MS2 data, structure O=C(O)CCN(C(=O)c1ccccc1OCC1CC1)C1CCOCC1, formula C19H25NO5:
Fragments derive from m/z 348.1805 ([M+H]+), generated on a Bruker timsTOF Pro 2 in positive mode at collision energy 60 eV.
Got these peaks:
ABUNDANT (30-100%): 121.0290 [C7H5O2+]
LESS ABUNDANT (5-30%): 93.0339 [C6H5O+] 133.0288 [C8H5O2+]
LOW ABUNDANCE (0-5%): 84.0446 [C4H6NO+] 91.0546 [C7H7+] 105.0337 [C7H5O+] 114.0912 [C6H12NO+]
